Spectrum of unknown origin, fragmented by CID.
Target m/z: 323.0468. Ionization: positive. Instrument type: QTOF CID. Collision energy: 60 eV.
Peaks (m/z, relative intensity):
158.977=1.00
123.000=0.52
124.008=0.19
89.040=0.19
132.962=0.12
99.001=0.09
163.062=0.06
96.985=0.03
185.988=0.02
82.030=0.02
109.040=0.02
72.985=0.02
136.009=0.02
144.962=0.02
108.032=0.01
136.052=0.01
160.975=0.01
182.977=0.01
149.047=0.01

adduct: [M+H]+
formula: C14H12Cl2N4O
rdbe: 10
smiles: Cc1noc2ncnc(N(C)Cc3cccc(Cl)c3Cl)c12
